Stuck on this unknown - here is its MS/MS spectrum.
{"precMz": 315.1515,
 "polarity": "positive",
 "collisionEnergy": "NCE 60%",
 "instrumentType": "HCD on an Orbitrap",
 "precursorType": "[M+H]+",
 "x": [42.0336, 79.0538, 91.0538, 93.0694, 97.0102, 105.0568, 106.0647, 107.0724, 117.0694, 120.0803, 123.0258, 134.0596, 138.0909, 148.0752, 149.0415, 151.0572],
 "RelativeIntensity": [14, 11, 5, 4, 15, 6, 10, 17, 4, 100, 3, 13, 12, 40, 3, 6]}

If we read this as [M+H]+, the neutral should be 315.1515 - 1.0073 = 314.1442 Da.
Formula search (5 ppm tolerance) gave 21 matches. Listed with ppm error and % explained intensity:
C15H20F2N2O3 +0.1 ppm, 90%
C11H19FN8S +1.5 ppm, 75%
C10H18N8O4 -2.8 ppm, 93%
C18H22N2OS -3.4 ppm, 100%
C18H19FN2O2 +3.7 ppm, 90%
Alternative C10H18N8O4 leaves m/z 97.0102 unexplained; C18H22N2OS annotates it as C5H5S+.
C18H22N2OS explains the most fragment signal, so it is taken as the formula (-3.4 ppm, 9 rings plus double bonds).
Going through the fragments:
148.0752 C9H10NO+, loss of C9H13NS
134.0596 C8H8NO+, loss of C10H15NS
120.0803 C8H10N+, loss of C10H13NOS
107.0724 C7H9N+, loss of C11H14NOS
97.0102 C5H5S+, loss of C13H18N2O
79.0538 C6H7+, loss of C12H16N2OS
42.0336 C2H4N+, loss of C16H19NOS
The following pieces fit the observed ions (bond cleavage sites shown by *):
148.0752 *C(=O)c1cccc(N(C)C)c1
120.0803 *c1cccc(N(C)C)c1
97.0102 *C(*)c1ccsc1
79.0538 *c1cccc(*)c1
Spectrum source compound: CN(C)c1cccc(C(=O)N2CCC(c3ccsc3)CC2)c1, C18H22N2OS.
